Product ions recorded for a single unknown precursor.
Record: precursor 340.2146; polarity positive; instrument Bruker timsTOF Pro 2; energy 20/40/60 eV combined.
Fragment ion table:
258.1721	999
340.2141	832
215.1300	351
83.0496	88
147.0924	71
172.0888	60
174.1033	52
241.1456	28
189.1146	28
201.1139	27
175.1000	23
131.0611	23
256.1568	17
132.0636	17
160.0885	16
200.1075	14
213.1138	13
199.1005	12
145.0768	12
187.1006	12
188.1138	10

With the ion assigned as [M+H]+, the free molecule has mass 340.2146 - 1.0073 = 339.2073.
Candidate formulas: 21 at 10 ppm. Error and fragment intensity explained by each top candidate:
C17H30N3O2P -0.7 ppm, 98%
C18H30ClN3O -1.2 ppm, 92%
C19H25N5O +4.2 ppm, 99%
C11H29N7O3S +6.1 ppm, 84%
C18H29NO5 +8.1 ppm, 88%
Most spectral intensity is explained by C19H25N5O; it sits at +4.2 ppm with RDBE 10.
Product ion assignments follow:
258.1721 C14H20N5+, loss of C5H6O
215.1300 C12H15N4+, loss of C7H11NO
174.1033 C10H12N3+, loss of C9H14N2O
172.0888 C10H10N3+, loss of C9H16N2O
147.0924 C9H11N2+, loss of C10H15N3O
83.0496 C5H7O+, loss of C14H19N5
Substructure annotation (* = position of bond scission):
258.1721 *N1CCN(c2ccc(-n3nc(C)cc3C)cn2)CC1
174.1033 *c1ccc(-n2nc(C)cc2C)cn1
172.0888 *c1ccc(-n2nc(C)cc2C)cn1
83.0496 *C(=O)C1CC1C
Record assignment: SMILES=Cc1cc(C)n(-c2ccc(N3CCN(C(=O)C4CC4C)CC3)nc2)n1; formula=C19H25N5O
Note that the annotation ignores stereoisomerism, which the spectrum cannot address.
